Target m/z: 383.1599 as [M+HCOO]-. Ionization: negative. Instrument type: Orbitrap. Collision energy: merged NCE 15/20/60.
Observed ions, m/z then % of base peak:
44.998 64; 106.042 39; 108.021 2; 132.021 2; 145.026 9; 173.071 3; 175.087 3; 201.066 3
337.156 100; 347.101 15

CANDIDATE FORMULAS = C13H19FN8O2 (+0.6 ppm), C13H27FN4OS2 (+2.0 ppm), C20H22N2O3 (-4.0 ppm); 25 CHNOPSFCl formulas within 5 ppm
FORMULA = C20H22N2O3
SMILES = CCOc1ccc(CC(=O)Nc2cccc(N3CCCC3=O)c2)cc1
